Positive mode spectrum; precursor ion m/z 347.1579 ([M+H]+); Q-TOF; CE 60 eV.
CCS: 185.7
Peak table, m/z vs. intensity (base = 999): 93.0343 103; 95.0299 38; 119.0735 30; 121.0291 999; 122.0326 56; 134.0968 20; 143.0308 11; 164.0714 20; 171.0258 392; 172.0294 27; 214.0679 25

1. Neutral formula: C19H20F2N2O2
2. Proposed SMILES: CN1CCN(C(=O)c2ccc(OC(F)F)cc2)C(c2ccccc2)C1
